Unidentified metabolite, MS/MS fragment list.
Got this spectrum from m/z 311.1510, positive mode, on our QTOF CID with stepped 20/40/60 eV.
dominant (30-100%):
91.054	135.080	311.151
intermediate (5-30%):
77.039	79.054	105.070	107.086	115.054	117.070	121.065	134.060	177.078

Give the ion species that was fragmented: [M+H]+
Neutral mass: 310.1430
What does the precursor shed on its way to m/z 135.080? C8H8N4O
Which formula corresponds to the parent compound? C17H18N4O2
List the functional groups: methoxy; benzene ring
SMILES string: COc1cccc(-c2nnn(CCOc3ccc(C)cc3)n2)c1
